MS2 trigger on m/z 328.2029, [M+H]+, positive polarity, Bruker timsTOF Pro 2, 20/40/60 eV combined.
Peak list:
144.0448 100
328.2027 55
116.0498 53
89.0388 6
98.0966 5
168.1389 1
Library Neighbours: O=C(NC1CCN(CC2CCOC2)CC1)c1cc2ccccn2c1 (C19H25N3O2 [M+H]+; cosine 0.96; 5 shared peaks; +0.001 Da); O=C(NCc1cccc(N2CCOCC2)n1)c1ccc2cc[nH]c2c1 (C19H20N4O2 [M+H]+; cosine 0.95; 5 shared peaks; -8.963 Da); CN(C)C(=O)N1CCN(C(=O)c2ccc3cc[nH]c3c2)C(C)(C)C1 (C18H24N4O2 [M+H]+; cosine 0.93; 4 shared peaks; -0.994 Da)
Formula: C19H25N3O2
Fragments: 144.0448 C9H6NO+; 116.0498 C8H6N+; 98.0966 C6H12N+
Groups: amide; tertiary amine; benzene ring; indole; piperidine
Smiles: O=C(NC1CCN(CC2CCOC2)CC1)c1ccc2[nH]ccc2c1
